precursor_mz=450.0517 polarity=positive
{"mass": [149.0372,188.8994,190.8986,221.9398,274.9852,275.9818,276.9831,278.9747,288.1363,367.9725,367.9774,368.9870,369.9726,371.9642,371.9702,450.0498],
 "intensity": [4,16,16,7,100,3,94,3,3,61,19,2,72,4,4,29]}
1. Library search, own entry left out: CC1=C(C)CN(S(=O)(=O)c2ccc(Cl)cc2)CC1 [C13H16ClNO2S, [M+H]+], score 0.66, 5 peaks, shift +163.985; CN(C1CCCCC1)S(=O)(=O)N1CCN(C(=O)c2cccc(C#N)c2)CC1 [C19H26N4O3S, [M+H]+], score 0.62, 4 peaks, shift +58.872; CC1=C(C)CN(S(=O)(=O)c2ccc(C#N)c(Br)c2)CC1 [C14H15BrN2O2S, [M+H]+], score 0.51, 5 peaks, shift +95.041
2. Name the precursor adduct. [M+H]+
3. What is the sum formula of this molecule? C16H24BrN3O3S2
4. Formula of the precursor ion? C16H25BrN3O3S2+
5. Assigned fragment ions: 367.9725 C10H15BrN3O3S2+; 274.9852 C9H12BrN2OS+; 188.8994 C5H2BrOS+
6. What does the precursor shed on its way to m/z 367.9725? C6H10
7. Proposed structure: CN(C1CCCCC1)S(=O)(=O)N1CCN(C(=O)c2ccc(Br)s2)CC1
8. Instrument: Bruker timsTOF Pro 2
9. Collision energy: 20 eV
10. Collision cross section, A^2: 195.0
